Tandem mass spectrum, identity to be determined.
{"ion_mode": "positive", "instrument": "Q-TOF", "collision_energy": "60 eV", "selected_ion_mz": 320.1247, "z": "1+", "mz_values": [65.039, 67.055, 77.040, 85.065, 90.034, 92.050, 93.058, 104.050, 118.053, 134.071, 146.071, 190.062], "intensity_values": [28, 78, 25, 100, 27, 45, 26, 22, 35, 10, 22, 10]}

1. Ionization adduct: [M+H]+
2. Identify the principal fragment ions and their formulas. 92.050 C6H6N+, 85.065 C5H9O+, 67.055 C5H7+
3. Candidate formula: C15H17N3O5
4. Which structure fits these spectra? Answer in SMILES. O=C(COCC1CCCO1)Nc1cccc(-c2noc(=O)[nH]2)c1
